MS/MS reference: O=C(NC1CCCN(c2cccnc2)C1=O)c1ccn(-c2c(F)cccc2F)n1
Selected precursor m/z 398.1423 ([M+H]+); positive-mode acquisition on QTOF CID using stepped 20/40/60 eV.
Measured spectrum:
- S over 30%: 147.092, 207.037 [C10H5F2N2O+], 398.143 [C20H18F2N5O2+]
- M 5 to 30%: 105.045, 107.061, 139.024, 152.031, 175.087, 179.042 [C9H5F2N2+], 380.132 [C20H16F2N5O+]
- W up to 5%: 78.035, 113.020 [C6H3F2+]
